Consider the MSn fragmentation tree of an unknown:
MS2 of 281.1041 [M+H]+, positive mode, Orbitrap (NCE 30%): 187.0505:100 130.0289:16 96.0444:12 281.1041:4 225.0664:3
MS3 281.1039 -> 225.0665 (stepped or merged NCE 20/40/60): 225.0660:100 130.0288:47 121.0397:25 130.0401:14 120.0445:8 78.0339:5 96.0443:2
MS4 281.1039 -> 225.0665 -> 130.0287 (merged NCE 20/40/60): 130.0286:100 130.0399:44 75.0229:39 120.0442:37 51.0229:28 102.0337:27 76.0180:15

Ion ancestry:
C15H13N4O2+ -(C2H4N2)-> C13H9N2O2+ -(C5H5NO)-> C8H4NO+
Deduce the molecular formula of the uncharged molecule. C15H12N4O2
Structural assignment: Cc1noc(-c2ccccc2C(=O)Nc2ccncc2)n1
